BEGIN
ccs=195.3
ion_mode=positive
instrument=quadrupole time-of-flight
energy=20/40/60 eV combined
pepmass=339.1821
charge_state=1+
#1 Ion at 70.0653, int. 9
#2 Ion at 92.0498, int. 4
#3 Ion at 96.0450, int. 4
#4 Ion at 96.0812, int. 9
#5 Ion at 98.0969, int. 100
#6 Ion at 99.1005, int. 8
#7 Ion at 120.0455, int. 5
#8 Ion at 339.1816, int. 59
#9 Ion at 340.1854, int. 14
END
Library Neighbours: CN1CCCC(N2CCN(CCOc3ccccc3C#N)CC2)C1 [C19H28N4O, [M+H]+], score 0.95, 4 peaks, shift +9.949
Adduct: [M+H]+
Neutral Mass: 338.1743
Formula: C19H22N4O2
Fragments: 98.0969 C6H12N+; 96.0812 C6H10N+; 70.0653 C4H8N+
Smiles: CN1CCCCC1C(=O)Nc1cccc(C(=O)Nc2ccccn2)c1
